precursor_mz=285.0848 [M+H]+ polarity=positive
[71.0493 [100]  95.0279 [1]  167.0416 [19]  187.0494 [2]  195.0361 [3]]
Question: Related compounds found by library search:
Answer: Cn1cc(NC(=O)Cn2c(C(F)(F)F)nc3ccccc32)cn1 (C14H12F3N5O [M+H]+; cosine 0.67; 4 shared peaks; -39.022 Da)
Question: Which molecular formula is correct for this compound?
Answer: C13H11F3N2O2
Question: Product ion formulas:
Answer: 167.0416 C8H5F2N2+; 71.0493 C4H7O+
Question: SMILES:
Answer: FC(F)(F)c1ccccc1-c1noc(C2CCCO2)n1
Question: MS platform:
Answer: Bruker timsTOF Pro 2
Question: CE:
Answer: 40 eV
Question: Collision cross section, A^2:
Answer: 151.8
